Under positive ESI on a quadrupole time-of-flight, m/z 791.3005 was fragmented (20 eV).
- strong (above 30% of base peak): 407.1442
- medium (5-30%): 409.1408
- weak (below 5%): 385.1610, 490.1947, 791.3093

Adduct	[2M+Na]+
Formula	C18H28N2O3S2
